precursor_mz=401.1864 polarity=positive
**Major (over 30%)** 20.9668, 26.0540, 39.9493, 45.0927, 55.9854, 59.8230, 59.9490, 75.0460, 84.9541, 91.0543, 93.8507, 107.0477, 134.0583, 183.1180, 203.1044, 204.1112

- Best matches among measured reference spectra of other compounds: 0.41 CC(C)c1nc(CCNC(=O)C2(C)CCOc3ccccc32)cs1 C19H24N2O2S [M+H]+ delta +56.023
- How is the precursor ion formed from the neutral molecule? [M+H]+
- Which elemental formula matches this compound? C25H24N2O3
- Fragmentation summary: 134.0583 C8H8NO+; 107.0477 C7H7O+; 91.0543 C7H7+
- Report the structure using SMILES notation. c12ccccc1C(=O)NCC2C(=O)NC(C)c1cccc(OCc2ccccc2)c1
- Which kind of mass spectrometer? Bruker timsTOF Pro 2
- Energy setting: 40 eV
- Collision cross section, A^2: 270.0
